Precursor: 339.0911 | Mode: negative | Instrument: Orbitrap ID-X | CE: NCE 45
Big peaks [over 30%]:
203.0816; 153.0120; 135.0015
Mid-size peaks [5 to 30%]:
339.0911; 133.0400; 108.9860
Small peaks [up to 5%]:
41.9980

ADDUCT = [M-H]-
CANDIDATE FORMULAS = C12H22ClF4O2P (+0.5 ppm), C10H19ClFN6O2P (+1.2 ppm), C19H17ClN2O2 (+1.5 ppm), C10H13FN10OS (+1.5 ppm), C17H16N4O2S (-3.0 ppm); 46 CHNOPSFCl formulas within 5 ppm
FORMULA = C17H16N4O2S
SMILES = CCCC(=O)Nc1ccc(NC(=O)c2ccc3nsnc3c2)cc1
NAME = N-[4-(butanoylamino)phenyl]-2,1,3-benzothiadiazole-5-carboxamide
